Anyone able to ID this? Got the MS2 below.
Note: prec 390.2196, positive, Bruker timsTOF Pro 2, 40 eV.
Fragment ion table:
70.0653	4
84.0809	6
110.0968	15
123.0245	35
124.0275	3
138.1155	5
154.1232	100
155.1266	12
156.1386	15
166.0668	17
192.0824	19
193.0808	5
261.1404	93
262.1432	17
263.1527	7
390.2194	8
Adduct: [M+H]+
Neutral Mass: 389.2115
Formula: C21H28FN3O3
Rdbe: 9
Smiles: O=C(c1ccccc1F)N1CCN(C2CCCN(C3CCOCC3)C2=O)CC1
